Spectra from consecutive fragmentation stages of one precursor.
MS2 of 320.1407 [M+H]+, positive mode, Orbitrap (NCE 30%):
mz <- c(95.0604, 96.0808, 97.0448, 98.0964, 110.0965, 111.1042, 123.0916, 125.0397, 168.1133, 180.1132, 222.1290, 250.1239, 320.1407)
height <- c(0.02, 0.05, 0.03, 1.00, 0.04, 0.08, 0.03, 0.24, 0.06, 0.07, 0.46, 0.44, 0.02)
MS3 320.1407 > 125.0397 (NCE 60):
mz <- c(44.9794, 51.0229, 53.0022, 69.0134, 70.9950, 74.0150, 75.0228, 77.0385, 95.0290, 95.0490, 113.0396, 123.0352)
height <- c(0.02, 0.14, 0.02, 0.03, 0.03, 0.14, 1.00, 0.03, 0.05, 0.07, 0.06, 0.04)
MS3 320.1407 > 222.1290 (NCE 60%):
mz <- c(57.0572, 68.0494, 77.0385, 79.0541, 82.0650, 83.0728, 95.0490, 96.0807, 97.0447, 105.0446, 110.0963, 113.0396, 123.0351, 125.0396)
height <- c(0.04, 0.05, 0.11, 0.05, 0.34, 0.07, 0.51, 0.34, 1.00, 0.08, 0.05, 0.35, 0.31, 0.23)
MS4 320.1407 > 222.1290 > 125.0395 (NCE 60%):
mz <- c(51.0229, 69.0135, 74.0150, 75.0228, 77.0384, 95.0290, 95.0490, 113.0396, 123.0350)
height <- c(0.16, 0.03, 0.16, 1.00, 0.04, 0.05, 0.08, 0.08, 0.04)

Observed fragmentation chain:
C16H19FN3O3+ -(C9H13N3O2)-> C7H6FO+
C16H19FN3O3+ -(C3H2N2O2)-> C13H17FNO+ -(C6H11N)-> C7H6FO+
Q: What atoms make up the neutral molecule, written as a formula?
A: C16H18FN3O3
Q: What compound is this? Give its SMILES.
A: O=C(COc1ccccc1F)N1CCCCCC1c1ncon1
